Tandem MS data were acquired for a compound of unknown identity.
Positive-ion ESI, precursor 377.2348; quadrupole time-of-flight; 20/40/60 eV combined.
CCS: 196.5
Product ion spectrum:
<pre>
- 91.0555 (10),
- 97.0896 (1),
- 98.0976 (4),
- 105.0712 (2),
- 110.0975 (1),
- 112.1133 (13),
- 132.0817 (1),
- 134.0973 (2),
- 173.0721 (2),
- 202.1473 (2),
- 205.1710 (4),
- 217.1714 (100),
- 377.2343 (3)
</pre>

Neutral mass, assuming [M+H]+: 377.2348 - 1.0073 = 376.2275 Da.
36 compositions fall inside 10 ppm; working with C23H28N4O (+3.2 ppm; RDBE 12).
Assigned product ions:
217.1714 C14H21N2+, loss of C9H8N2O
205.1710 C13H21N2+, loss of C10H8N2O
112.1133 C7H14N+, loss of C16H15N3O
98.0976 C6H12N+, loss of C17H17N3O
91.0555 C7H7+, loss of C16H22N4O; benzyl/tropylium
Likely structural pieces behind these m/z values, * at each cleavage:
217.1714 *CN1CCN(Cc2ccccc2)C(C)(C)C1
205.1710 *N1CCN(Cc2ccccc2)C(C)(C)C1
91.0555 *Cc1ccccc1
The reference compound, CC1(C)CN(CCc2nc3ccccc3c(=O)[nH]2)CCN1Cc1ccccc1, has the formula C23H28N4O.
